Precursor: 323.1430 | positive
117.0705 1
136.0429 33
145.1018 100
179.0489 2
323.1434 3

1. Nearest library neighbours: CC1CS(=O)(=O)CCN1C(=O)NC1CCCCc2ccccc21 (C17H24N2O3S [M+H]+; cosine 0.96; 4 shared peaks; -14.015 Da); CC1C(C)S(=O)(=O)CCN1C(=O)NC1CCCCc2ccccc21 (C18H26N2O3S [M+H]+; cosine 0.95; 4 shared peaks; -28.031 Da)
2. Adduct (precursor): [M+H]+
3. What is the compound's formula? C16H22N2O3S
4. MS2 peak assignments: 145.1018 C11H13+; 136.0429 C4H10NO2S+
5. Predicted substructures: sulfone; urea; benzene ring
6. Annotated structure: O=C(NC1CCS(=O)(=O)C1)NC1CCCCc2ccccc21
7. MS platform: Bruker timsTOF Pro 2
8. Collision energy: 20 eV
9. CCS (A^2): 173.8
